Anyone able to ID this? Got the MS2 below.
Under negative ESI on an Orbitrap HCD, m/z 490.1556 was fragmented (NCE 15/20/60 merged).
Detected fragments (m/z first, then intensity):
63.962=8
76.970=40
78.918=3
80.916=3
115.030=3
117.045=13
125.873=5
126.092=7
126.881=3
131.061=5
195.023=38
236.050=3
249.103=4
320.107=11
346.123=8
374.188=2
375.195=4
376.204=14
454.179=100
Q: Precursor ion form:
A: [M+Cl]-
Q: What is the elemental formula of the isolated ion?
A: C24H29ClN3O4S-
Q: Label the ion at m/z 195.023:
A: C8H7N2O2S-
Q: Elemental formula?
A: C24H29N3O4S
Q: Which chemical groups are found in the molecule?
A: amide, methoxy, aniline nitrogen, sulfonamide, benzene ring
Q: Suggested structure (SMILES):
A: COc1ccc(C2CC(c3cccc(NS(C)(=O)=O)c3)=NN2C(=O)C2CCCCC2)cc1
